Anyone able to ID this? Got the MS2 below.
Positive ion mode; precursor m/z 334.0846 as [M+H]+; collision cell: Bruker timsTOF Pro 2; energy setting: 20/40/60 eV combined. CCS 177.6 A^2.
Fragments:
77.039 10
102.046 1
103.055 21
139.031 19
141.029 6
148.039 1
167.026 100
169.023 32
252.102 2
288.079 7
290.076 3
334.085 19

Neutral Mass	333.0768
Precursor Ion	C17H17ClNO4+
Fragments	288.079 C16H15ClNO2+; 167.026 C9H8ClO+; 139.031 C8H8Cl+; 103.055 C8H7+; 77.039 C6H5+
Neutral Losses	CH2O2 (formic acid (or H2O + CO)) to 288.079
Diagnostic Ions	77.039 = phenyl
Formula	C17H16ClNO4
Smiles	Cc1cc(Cl)c(C(=O)Nc2cccc(OCC(=O)O)c2)cc1C
